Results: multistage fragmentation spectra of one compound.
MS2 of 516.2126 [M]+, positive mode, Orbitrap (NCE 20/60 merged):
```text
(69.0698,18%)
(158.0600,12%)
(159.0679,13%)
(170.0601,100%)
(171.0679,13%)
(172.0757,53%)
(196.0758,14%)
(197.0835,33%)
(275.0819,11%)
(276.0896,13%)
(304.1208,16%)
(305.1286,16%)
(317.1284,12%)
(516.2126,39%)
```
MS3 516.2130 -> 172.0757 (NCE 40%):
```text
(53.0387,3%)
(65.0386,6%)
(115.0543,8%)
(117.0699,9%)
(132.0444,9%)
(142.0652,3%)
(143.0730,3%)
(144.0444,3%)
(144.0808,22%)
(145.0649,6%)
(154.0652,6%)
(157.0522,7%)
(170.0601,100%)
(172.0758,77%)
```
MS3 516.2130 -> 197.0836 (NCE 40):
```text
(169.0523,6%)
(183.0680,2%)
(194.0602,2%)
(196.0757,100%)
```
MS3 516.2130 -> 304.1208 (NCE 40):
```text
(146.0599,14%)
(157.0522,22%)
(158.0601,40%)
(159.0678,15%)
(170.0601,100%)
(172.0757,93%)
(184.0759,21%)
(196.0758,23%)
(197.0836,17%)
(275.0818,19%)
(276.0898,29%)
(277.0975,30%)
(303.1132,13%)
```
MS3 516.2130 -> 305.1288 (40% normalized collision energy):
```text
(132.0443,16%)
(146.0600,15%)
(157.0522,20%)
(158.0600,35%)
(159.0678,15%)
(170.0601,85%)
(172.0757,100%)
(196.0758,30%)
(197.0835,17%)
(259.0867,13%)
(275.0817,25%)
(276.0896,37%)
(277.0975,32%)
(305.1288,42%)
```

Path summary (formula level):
C29H30N3O6+ -(C18H20N2O5)-> C11H10NO+
C29H30N3O6+ -(C16H19N2O5)-> C13H11NO+
C29H30N3O6+ -(C10H14NO4)-> C19H16N2O2+
C29H30N3O6+ -(C10H13NO4)-> C19H17N2O2+
- Molecular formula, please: C29H30N3O6+
- So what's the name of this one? CY2-SE
- Proposed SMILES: CCN1C(=CC=Cc2oc3ccccc3[n+]2CCCCCC(=O)ON2C(=O)CCC2=O)Oc2ccccc21
